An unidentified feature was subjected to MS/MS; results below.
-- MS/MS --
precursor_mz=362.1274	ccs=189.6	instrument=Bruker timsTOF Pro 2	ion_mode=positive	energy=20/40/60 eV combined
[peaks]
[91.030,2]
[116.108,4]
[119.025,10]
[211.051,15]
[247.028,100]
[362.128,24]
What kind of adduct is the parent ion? [M+H]+. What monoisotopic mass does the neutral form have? 361.1193. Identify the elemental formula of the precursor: C18H21ClN3O3+. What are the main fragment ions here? 119.025 C6H3N2O+, 116.108 C6H14NO+. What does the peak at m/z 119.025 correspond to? C6H3N2O+. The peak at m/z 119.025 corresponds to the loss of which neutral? C12H18ClNO2. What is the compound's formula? C18H20ClN3O3. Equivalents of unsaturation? 10. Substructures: urea, benzene ring, pyridine, morpholine, aryl chloride. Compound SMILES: CC1CN(C(=O)Nc2ccnc(Oc3ccccc3Cl)c2)CC(C)O1.
